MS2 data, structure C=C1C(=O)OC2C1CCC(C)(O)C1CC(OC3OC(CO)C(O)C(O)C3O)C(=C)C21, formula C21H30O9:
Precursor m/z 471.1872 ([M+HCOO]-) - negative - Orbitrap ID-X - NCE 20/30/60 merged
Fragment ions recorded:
ABUNDANT (30-100%): 44.9978 [CHO2-]
LESS ABUNDANT (5-30%): 59.0135 [C2H3O2-], 71.0135 [C3H3O2-], 89.0241 [C3H5O3-], 101.0241 [C4H5O3-], 113.0243 [C5H5O3-], 119.0349 [C4H7O4-], 161.0452 [C6H9O5-], 179.0558 [C6H11O6-], 263.1273 [C15H19O4-], 425.1781, 471.1842
LOW ABUNDANCE (0-5%): 335.1120 [C17H19O7-]
